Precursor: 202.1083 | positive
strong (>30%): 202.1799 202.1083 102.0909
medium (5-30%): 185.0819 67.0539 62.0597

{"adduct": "[M+H-H2O]+", "neutral_mass": "219.1120", "formula": "C10H13N5O", "neutral_losses": "H3N (ammonia) to 185.0819", "class": "Organoheterocyclic compounds > Imidazopyrimidines", "groups": "alcohol, imidazole, pyrimidine", "name": "trans-Zeatin", "smiles": "CC(=CCNc1ncnc2nc[nH]c12)CO", "reported_from": "Zea mays, Solanum lycopersicum, Arabidopsis thaliana, Agrobacterium tumefaciens, among others", "instrument": "Orbitrap ID-X", "collision_energy": "merged NCE 20/45/60"}
